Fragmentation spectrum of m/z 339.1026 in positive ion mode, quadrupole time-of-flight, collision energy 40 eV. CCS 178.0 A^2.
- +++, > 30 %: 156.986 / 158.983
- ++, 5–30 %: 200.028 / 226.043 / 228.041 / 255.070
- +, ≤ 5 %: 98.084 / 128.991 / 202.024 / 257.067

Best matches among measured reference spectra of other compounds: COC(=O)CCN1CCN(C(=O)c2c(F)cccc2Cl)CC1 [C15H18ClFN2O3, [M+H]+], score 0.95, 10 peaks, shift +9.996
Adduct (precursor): [M+H]+
Molecular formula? C15H16ClFN4O2
Which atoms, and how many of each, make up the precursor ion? C15H17ClFN4O2+
Annotate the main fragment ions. 255.070 C12H13ClFN2O+, 226.043 C11H10ClFNO+, 200.028 C9H8ClFNO+, 156.986 C7H3ClFO+
Functional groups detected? amide; tertiary amine; benzene ring; piperazine; aryl fluoride; aryl chloride
Structure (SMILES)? c1cc(F)c(C(=O)N2CCN(Cc3noc(C)n3)CC2)c(Cl)c1
